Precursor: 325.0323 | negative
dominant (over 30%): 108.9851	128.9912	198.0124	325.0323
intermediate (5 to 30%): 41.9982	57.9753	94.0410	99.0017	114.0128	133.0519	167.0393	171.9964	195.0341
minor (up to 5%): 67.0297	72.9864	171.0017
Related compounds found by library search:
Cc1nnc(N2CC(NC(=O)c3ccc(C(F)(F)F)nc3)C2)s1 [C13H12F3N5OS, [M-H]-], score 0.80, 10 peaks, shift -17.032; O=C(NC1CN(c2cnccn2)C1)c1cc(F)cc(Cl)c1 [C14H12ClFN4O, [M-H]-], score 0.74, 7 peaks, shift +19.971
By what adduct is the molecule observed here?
[M-H]-
Formula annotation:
C13H12ClFN4OS
Note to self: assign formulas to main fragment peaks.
198.0124 C9H6ClFNO-, 195.0341 C7H7N4OS-, 128.9912 C6H3ClF-, 108.9851 C6H2Cl-, 41.9982 CNO-
What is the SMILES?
Cc1nnc(N2CC(NC(=O)c3cc(F)cc(Cl)c3)C2)s1
Instrument:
Orbitrap ID-X, MSn scans merged into one pseudo-MS2
Collision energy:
NCE 20/30/40/60 merged
